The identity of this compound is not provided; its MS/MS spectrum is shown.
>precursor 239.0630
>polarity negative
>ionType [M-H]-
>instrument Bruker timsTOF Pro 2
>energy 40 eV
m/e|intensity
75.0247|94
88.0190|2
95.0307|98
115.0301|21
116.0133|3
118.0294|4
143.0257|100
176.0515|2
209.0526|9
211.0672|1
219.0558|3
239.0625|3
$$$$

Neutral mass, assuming [M-H]-: 239.0630 + 1.0073 = 240.0703 Da.
Elemental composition C14H9FN2O (+1.6 ppm, RDBE 11), picked from 18 formulas within 10 ppm.
Proposed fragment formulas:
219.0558 C14H7N2O-, loss of hydrogen fluoride (FH)
143.0257 C8H3N2O-, loss of C6H5F
118.0294 C7H4NO-, loss of C7H4FN
115.0301 C7H3N2-, loss of C7H5FO
95.0307 C6H4F-, loss of C8H4N2O
The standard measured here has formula C14H9FN2O and structure N#Cc1cccc(NC(=O)c2cccc(F)c2)c1.
